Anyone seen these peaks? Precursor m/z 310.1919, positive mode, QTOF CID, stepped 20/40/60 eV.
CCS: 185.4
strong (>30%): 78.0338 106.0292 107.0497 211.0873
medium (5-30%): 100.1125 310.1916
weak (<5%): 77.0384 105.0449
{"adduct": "[M+H]+", "formula": "C19H23N3O", "name": "N-{4-[(2-methylpiperidin-1-yl)methyl]phenyl}pyridine-4-carboxamide", "smiles": "CC1CCCCN1Cc1ccc(NC(=O)c2ccncc2)cc1"}
